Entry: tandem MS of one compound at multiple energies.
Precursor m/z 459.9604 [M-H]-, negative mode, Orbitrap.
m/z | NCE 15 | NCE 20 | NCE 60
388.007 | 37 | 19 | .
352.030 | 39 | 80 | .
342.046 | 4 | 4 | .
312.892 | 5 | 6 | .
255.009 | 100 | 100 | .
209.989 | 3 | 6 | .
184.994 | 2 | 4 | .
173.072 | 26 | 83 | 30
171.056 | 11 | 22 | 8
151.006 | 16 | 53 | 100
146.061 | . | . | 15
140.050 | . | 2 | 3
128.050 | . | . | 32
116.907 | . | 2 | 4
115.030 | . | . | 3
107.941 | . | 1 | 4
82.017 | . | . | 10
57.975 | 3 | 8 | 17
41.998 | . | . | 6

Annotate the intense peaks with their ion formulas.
388.007 C18H12Cl2N3OS-; 352.030 C18H11ClN3OS-; 255.009 C11H9Cl2N2O-; 173.072 C10H9N2O-; 171.056 C10H7N2O-; 146.061 C9H8NO-; 128.050 C9H6N-; 57.975 CNS-
What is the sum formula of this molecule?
C18H15Cl4N3OS
Compound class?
Cinnamic acids and derivatives / Cinnamic acid amides
Molecular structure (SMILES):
N(C(=O)C=Cc1ccccc1)C(NC(=S)Nc1ccc(Cl)cc1)C(Cl)(Cl)Cl
